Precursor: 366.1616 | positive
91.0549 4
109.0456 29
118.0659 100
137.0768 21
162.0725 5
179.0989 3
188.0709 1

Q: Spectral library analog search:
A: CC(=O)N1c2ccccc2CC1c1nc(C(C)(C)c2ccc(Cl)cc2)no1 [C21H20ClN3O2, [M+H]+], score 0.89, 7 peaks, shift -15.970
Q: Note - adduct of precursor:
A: [M+H]+
Q: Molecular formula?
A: C21H20FN3O2
Q: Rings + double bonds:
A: 13
Q: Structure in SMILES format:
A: CC(=O)N1c2ccccc2CC1c1nc(C(C)(C)c2cccc(F)c2)no1
Q: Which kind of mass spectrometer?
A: Bruker timsTOF Pro 2
Q: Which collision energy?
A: 40 eV
Q: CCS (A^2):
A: 182.9
